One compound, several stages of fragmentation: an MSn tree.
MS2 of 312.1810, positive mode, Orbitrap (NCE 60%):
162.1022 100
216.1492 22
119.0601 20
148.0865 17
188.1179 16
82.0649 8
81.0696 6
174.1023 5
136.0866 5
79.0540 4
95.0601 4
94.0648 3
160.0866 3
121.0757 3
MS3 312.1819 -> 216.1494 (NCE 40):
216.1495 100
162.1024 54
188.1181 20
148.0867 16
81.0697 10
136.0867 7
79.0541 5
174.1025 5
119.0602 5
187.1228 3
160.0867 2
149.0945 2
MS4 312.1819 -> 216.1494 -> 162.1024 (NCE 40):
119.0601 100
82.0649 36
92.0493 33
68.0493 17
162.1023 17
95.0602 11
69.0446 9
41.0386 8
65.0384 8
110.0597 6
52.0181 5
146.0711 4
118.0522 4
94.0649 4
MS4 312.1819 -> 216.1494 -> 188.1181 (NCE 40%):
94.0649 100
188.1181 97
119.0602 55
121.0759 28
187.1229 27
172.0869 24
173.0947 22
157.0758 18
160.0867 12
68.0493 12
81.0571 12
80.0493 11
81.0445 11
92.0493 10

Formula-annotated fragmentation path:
C17H22N5O+ -(C4H4N2O)-> C13H18N3+ -(C4H6)-> C9H12N3+
C17H22N5O+ -(C4H4N2O)-> C13H18N3+ -(C2H4)-> C11H14N3+
Precursor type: [M+H]+. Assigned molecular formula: C17H21N5O. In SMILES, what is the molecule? c1cnc(OCC2CCCN(c3ccnc(C4CC4)n3)C2)nc1.
